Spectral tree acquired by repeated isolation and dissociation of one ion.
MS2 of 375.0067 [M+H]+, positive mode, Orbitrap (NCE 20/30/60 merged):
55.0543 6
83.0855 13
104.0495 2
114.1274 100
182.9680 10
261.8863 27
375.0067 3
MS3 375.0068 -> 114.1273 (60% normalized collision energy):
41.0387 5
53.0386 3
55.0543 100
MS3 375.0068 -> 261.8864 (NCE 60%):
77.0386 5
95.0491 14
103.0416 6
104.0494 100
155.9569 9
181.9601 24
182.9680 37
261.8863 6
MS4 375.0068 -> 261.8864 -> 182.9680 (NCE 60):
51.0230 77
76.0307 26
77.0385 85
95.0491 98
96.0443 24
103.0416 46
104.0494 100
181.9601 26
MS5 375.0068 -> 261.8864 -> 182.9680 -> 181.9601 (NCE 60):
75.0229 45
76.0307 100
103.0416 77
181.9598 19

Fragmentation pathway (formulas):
C14H21Br2N2+ -(C7H5Br2N)-> C7H16N+
C14H21Br2N2+ -(C7H15N)-> C7H6Br2N+ -(Br)-> C7H6BrN+ -(H)-> C7H5BrN+
Formula	C14H20Br2N2
Class	Phenylmethylamines
Name	bromhexine
Smiles	CN(Cc1cc(Br)cc(Br)c1N)C1CCCCC1
